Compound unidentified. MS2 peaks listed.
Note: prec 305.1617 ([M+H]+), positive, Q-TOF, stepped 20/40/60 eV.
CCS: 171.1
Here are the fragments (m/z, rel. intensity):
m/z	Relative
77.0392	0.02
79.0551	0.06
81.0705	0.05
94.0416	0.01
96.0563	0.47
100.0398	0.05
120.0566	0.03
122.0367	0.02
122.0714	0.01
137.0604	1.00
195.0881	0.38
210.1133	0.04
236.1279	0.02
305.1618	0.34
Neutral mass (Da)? 304.1535. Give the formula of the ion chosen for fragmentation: C15H21N4O3+. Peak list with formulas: 210.1133 C11H16NO3+; 195.0881 C8H11N4O2+; 137.0604 C8H9O2+; 100.0398 C4H6NO2+; 96.0563 C4H6N3+; 81.0705 C6H9+; 79.0551 C6H7+. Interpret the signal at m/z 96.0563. C4H6N3+. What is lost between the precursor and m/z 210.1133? C4H5N3. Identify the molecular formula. C15H20N4O3. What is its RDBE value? 8. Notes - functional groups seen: amide; methoxy; pyrrolidine; furan. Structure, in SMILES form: C1(OC)CC(c2ncn[nH]2)N(C(=O)c2cc(C)c(CC)o2)C1.
